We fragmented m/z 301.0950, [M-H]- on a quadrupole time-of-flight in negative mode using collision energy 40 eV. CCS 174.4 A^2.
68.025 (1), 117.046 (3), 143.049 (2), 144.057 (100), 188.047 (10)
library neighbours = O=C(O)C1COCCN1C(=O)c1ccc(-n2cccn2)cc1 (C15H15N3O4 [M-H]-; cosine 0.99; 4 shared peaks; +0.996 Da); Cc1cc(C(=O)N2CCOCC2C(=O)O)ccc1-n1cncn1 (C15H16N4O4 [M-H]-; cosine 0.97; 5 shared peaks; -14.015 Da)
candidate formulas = C14H14N4O4 (+2.6 ppm), C17H13F3N2 (-2.7 ppm), C9H23ClN4OS2 (+6.9 ppm), C13H18O8 (+7.0 ppm), C11H24ClO5P (-9.0 ppm); 48 CHNOPSFCl formulas within 10 ppm
formula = C14H14N4O4
precursor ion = C14H13N4O4-
smiles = O=C(O)C1COCCN1C(=O)c1ccc(-n2cncn2)cc1
